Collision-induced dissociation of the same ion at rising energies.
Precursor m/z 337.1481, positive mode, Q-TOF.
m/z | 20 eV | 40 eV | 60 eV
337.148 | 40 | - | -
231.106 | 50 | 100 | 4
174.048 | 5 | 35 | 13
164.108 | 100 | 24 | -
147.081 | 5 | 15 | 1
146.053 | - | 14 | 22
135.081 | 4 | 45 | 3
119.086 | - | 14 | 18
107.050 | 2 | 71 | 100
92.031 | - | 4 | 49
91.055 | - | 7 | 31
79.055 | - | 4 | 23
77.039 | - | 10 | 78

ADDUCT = [M+H]+
FRAGMENTS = 231.106 C9H13F2N4O+; 174.048 C6H6F2N3O+; 146.053 C5H6F2N3+; 119.086 C9H11+
FORMULA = C16H18F2N4O2
SMILES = CC1COc2ccccc2CN1C(=O)Nc1cnn(CC(F)F)c1
